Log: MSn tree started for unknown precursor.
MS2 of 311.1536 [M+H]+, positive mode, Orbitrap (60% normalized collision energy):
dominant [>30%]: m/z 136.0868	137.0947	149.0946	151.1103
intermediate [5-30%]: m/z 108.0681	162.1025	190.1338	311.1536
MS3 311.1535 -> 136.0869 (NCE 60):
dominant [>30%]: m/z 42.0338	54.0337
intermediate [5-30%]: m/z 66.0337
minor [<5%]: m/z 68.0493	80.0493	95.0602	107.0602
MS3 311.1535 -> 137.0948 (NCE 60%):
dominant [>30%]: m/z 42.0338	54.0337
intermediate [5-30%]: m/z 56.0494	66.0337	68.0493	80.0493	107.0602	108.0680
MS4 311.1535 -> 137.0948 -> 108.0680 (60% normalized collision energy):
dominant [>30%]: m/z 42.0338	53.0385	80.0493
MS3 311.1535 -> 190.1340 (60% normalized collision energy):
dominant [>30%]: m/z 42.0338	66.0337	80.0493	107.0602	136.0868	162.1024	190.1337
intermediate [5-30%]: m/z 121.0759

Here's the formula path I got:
C14H23N4O2S+ -(C7H13NO2S)-> C7H10N3+
C14H23N4O2S+ -(C7H12NO2S)-> C7H11N3+ -(CH3N)-> C6H8N2+
C14H23N4O2S+ -(C3H7NO2S)-> C11H16N3+
Formula	C14H22N4O2S
Smiles	Cc1cc(N2CCCC(NS(=O)(=O)C3CC3)C2)nc(C)n1
